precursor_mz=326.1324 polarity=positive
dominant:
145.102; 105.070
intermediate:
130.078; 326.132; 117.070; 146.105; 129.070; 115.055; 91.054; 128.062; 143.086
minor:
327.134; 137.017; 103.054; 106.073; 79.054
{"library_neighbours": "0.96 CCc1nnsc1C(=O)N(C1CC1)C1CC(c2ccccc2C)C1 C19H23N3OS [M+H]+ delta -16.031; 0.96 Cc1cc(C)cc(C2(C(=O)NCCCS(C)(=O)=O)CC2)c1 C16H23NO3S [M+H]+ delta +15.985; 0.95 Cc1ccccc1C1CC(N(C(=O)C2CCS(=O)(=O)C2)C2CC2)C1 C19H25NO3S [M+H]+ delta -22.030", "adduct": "[M+H]+", "neutral_mass": "325.1249", "formula": "C18H19N3OS", "precursor_ion": "C18H20N3OS+", "fragments": "145.102 C11H13+; 130.078 C10H10+; 105.070 C8H9+", "smiles": "Cc1ccccc1C(NC(=O)Cc1cn2ccsc2n1)C1CC1", "instrument": "Bruker timsTOF Pro 2", "collision_energy": "20/40/60 eV combined", "ccs": "183.5"}
